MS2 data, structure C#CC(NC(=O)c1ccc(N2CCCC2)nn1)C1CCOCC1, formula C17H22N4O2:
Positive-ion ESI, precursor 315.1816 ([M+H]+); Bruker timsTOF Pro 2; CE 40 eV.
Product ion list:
TALL (> 30 %): [176.082 [C9H10N3O+]; 148.076 [C9H10NO+]; 120.081 [C8H10N+]]
MEDIUM (5–30 %): [230.117; 231.123 [C12H15N4O+]; 131.061 [C8H7N2+]; 175.100 [C9H11N4+]; 77.039 [C6H5+]; 91.054 [C7H7+]; 193.108 [C9H13N4O+]; 81.045 [C4H5N2+]]
Collision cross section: 187.9
